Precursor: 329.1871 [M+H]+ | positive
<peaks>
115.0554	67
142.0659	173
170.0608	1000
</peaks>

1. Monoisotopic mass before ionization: 328.1787
2. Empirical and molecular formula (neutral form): C19H24N2O3
3. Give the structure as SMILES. COCC1CN(C(=O)c2cccc3ccc(C)nc23)CC(C)(C)O1
4. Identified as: 8-[6-(methoxymethyl)-2,2-dimethylmorpholine-4-carbonyl]-2-methylquinoline
5. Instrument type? Bruker timsTOF Pro 2
6. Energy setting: 40 eV
